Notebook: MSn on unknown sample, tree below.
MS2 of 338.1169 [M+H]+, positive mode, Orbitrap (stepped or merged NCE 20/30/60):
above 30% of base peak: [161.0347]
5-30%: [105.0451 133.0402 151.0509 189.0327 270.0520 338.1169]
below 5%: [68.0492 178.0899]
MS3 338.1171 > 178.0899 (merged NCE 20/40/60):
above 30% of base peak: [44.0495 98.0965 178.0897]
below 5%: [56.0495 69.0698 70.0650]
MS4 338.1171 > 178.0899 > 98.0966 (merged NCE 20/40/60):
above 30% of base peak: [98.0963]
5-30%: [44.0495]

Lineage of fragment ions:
C15H20N3O4S+ -(C8H4N2O2)-> C7H16NO2S+ -(CH4O2S)-> C6H12N+
- Formula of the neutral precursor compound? C15H19N3O4S
- Canonical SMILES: CS(=O)(=O)C1CCCN(C(=O)c2ccc3[nH]c(=O)[nH]c3c2)CC1
